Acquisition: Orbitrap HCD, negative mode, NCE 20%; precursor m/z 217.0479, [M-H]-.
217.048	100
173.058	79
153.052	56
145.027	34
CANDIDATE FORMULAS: C8H6N6O2 (-0.2 ppm), C10H9F3O2 (-1.3 ppm), C8H14N2OS2 (+1.9 ppm), C5H10ClF3N4 (+2.6 ppm); 5 CHNOPSFCl formulas within 5 ppm
FORMULA: C10H9F3O2
SMILES: CC(C(=O)O)c1ccc(C(F)(F)F)cc1
